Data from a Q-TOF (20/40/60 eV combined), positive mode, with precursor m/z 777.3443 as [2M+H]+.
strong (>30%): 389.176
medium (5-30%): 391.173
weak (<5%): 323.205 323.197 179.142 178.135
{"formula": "C18H24N6O2S", "rdbe": "10", "groups": "sulfonamide; pyridine; pyrazole", "smiles": "Cc1nn(C)c2ncc(S(=O)(=O)Nc3cc(CC4CCCCC4)n[nH]3)cc12"}
